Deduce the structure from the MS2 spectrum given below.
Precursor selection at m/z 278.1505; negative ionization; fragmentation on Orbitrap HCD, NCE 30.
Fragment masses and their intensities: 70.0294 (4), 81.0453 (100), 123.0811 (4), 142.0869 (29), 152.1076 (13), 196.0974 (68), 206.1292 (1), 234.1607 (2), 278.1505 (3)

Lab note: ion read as [M-H]-, so M = 278.1505 + 1.0073 = 279.1578 Da.
Got 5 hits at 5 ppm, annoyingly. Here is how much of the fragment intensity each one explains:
C12H23F2N3S -1.1 ppm, 76%
C9H22ClN7O +1.2 ppm, 55%
C14H21N3O3 -1.8 ppm, 100%
C8H22N7O2P +1.9 ppm, 68%
C14H24ClF2N +4.5 ppm, 0%
The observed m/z 142.0869 matches C7H12NO2-, which is contained in C14H21N3O3 and absent from C12H23F2N3S.
Fragment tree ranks C14H21N3O3 first (-1.8 ppm, RDBE 6).
Assigned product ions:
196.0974 C10H14NO3-, loss of C4H6N2
152.1076 C9H14NO-, loss of C5H6N2O2
142.0869 C7H12NO2-, loss of C7H8N2O
123.0811 C8H11O-, loss of C6H9N3O2
81.0453 C4H5N2-, loss of C10H15NO3
70.0294 C3H4NO-, loss of C11H16N2O2
Substructures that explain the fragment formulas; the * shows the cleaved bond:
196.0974 *CCC(=O)N1CCC(CC(=O)O)CC1
152.1076 *CCC(=O)N1CCC(C*)CC1
142.0869 *N1CCC(CC(=O)O)CC1
81.0453 *n1cc(C)cn1
Correct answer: Cc1cnn(CCC(=O)N2CCC(CC(=O)O)CC2)c1 with formula C14H21N3O3
